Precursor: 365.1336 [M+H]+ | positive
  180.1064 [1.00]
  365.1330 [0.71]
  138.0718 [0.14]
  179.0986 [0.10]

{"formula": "C18H21FN2O3S", "fragments": "179.0986 C10H12FN2+, 138.0718 C8H9FN+", "groups": "methoxy; aniline nitrogen; sulfonamide; benzene ring; piperazine; aryl fluoride", "smiles": "COc1ccc(C)cc1S(=O)(=O)N1CCN(c2ccc(F)cc2)CC1", "instrument": "Bruker timsTOF Pro 2", "collision_energy": "20 eV", "ccs": "182.7"}
